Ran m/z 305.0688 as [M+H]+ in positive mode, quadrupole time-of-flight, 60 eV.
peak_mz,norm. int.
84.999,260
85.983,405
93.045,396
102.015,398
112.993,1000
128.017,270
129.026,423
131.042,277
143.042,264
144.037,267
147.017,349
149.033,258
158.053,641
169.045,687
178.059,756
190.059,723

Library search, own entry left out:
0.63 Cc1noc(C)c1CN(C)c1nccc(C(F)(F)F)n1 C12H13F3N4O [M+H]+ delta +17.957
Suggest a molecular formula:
C11H11F3N4OS
Annotate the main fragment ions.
190.059 C7H7F3N3+; 178.059 C6H7F3N3+; 158.053 C6H6F2N3+
Elucidated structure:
c1(CN(C)c2nccc(C(F)(F)F)n2)cc(OC)ns1
Annotated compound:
N-[(3-methoxy-1,2-thiazol-5-yl)methyl]-N-methyl-4-(trifluoromethyl)pyrimidin-2-amine
